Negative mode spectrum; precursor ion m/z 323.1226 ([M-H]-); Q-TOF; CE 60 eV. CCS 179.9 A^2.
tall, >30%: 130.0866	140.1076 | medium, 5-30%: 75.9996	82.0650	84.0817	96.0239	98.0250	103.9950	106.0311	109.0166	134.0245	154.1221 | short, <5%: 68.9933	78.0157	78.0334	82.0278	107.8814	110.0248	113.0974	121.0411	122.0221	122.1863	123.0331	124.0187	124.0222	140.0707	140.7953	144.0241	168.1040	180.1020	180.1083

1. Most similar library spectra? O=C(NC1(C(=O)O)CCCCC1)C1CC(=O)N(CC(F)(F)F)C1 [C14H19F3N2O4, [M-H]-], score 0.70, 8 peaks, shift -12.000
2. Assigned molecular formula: C13H19F3N2O4
3. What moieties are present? carboxylic acid; amide; lactam; trifluoromethyl
4. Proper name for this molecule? (2S)-4-methyl-2-{[5-oxo-1-(2,2,2-trifluoroethyl)pyrrolidin-3-yl]formamido}pentanoic acid
5. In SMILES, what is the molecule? CC(C)CC(NC(=O)C1CC(=O)N(CC(F)(F)F)C1)C(=O)O
